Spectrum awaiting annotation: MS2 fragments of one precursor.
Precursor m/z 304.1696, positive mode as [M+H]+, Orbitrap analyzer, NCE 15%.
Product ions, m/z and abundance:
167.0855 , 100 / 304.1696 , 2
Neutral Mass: 303.1623
Precursor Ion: C21H22NO+
Formula: C21H21NO
Rdbe: 12
Groups: methoxy; secondary amine; benzene ring
Smiles: c1(OC)ccccc1CNC(c1ccccc1)c1ccccc1
Name: N-benzhydryl-N-(2-methoxybenzyl)amine
